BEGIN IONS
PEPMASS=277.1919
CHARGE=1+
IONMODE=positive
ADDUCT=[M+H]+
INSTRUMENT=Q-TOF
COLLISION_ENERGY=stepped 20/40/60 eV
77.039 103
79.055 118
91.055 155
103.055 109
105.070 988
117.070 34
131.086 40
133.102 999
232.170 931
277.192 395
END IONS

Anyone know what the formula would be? C16H24N2O2. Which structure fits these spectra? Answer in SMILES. N1(CCc2ccc(CC)cc2)CCOC(C)C1C(N)=O. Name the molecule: (2R,3S)-4-[2-(4-ethylphenyl)ethyl]-2-methylmorpholine-3-carboxamide.
